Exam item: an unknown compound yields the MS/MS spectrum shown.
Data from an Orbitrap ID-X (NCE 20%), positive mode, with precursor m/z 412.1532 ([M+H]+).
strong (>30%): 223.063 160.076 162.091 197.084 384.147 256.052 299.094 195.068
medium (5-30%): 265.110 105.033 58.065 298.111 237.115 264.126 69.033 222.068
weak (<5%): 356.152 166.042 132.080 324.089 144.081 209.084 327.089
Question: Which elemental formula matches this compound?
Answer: C21H22ClN5O2
Question: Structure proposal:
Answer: CCC(C(=O)N1CCN(c2cccc(Cl)c2)CC1)n1nnc2ccccc2c1=O
Question: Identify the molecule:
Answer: 3-(1-{[4-(3-chlorophenyl)-1-piperazinyl]carbonyl}propyl)-1,2,3-benzotriazin-4(3H)-one
